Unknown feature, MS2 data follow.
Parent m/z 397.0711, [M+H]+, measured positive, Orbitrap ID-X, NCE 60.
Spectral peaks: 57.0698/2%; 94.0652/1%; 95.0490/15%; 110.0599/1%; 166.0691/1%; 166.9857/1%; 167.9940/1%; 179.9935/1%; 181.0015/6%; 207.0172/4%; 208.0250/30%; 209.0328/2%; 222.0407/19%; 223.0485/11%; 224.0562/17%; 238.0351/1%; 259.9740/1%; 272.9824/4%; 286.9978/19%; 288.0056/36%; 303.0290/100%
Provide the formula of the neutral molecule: C17H20N2O3S3
SMILES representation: C(NS(=O)(=O)c1cc(-c2nc(C(C)(C)C)cs2)cs1)c1ccc(C)o1
